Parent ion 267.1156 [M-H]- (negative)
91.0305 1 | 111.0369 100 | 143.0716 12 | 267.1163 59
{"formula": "C13H17FN2O3", "smiles": "O=C(O)C(CNc1ncccc1F)C1CCOCC1", "instrument": "Bruker timsTOF Pro 2", "collision_energy": "20 eV", "ccs": "163.8"}
